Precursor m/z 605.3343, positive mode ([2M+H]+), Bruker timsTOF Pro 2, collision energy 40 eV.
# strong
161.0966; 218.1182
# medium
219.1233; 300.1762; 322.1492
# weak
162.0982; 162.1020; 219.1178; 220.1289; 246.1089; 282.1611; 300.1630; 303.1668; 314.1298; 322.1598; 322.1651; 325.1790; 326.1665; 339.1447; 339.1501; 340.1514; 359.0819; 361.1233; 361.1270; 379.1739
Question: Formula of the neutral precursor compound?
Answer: C17H22N2O3
Question: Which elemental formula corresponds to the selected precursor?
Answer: C34H45N4O6+
Question: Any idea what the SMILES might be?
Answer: CC(C)(C)c1ccc(C(=O)NCC(=O)NCC#CCO)cc1
Question: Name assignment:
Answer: 2-[(4-tert-butylphenyl)formamido]-N-(4-hydroxybut-2-yn-1-yl)acetamide
